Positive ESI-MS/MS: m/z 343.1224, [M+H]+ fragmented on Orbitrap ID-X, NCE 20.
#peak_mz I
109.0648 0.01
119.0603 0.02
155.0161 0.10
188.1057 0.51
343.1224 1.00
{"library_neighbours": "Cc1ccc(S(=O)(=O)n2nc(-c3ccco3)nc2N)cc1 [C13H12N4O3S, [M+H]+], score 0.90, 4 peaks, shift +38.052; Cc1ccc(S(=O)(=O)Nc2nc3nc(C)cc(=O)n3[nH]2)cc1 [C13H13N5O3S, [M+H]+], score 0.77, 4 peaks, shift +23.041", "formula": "C17H18N4O2S", "name": "3-(3,4-DIMETHYLPHENYL)-1-(4-METHYLBENZENESULFONYL)-1H-1,2,4-TRIAZOL-5-AMINE", "smiles": "Cc1ccc(S(=O)(=O)n2nc(-c3ccc(C)c(C)c3)nc2N)cc1"}
